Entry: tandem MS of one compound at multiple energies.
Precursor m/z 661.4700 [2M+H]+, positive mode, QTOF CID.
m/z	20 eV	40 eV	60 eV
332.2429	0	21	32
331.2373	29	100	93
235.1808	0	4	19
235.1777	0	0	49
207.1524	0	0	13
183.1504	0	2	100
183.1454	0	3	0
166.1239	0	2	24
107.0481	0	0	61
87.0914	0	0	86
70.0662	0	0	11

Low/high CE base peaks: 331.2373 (C20H31N2O2+) / 183.1504 (C10H19N2O+).
Q: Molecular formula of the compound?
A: C20H30N2O2
Q: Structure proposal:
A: CC(CCc1ccc(O)cc1)NC1CCN(C(=O)C2CCCC2)C1
